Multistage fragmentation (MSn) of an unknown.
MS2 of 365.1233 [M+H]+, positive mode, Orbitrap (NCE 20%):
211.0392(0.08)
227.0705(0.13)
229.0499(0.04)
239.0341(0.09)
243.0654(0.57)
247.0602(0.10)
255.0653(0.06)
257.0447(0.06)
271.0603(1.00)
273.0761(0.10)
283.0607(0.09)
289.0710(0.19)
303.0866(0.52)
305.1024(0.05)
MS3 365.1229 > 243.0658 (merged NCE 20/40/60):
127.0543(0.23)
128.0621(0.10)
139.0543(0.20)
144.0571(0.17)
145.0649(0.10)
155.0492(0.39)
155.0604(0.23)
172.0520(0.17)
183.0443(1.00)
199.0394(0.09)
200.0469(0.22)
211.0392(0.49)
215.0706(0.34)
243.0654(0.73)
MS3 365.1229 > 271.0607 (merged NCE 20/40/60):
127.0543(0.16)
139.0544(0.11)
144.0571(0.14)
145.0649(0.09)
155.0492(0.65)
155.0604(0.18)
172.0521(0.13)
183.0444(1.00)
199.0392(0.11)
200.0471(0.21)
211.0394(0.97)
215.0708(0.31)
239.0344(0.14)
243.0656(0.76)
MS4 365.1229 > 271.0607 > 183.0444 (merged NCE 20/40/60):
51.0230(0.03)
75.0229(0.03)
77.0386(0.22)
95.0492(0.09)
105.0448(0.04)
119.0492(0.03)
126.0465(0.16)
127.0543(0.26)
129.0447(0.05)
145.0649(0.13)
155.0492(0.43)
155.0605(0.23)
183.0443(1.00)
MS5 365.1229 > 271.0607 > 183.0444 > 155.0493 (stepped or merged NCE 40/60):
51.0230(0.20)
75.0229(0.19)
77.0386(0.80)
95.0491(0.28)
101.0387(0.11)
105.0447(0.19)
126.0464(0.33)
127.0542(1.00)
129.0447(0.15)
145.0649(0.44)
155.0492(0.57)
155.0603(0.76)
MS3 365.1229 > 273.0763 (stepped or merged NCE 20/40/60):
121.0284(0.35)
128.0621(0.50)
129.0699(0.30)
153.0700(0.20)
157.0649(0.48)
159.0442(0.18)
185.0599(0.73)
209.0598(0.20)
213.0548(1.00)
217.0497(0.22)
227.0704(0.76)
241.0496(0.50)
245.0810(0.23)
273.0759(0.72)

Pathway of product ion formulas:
C18H21O8+ -(C4H10O4)-> C14H11O4+
C18H21O8+ -(C3H10O3)-> C15H11O5+ -(C3H4O3)-> C12H7O2+ -(CO)-> C11H7O+
C18H21O8+ -(C3H8O3)-> C15H13O5+
Q: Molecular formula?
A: C18H20O8
Q: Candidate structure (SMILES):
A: COC(=O)CC1CC2(C(=O)c3c(O)cccc3C2(O)C(=O)OC)C(C)O1
